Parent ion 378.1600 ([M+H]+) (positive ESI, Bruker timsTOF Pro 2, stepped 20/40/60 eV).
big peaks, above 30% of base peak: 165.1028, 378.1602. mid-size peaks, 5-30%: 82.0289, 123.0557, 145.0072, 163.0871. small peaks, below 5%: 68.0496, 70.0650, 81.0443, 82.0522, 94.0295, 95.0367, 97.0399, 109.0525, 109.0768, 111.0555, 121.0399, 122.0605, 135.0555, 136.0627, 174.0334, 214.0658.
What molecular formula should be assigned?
C17H23N5O3S
Functional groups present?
aniline nitrogen, sulfonamide, pyridine, pyrrolidine, imidazole
What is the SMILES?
Cn1cnc(S(=O)(=O)N2CCC(Oc3cccnc3N3CCCC3)C2)c1
Name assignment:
3-({1-[(1-methyl-1H-imidazol-4-yl)sulfonyl]pyrrolidin-3-yl}oxy)-2-(pyrrolidin-1-yl)pyridine
